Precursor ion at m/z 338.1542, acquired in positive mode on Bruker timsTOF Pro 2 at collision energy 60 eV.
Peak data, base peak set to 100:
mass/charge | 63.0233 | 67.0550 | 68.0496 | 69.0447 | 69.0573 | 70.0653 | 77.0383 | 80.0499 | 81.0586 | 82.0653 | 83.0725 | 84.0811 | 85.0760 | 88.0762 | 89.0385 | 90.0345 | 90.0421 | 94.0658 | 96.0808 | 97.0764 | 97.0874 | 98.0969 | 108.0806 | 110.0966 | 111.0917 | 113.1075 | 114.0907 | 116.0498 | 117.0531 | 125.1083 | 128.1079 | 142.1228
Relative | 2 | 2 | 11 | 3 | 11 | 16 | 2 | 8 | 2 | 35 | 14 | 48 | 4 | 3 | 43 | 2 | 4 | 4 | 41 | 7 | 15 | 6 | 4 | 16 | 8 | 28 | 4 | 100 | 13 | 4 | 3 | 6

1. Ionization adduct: [M+H]+
2. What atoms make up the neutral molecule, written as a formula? C16H23N3O3S
3. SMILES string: COCCN1CCCC(NS(=O)(=O)Cc2cccc(C#N)c2)C1
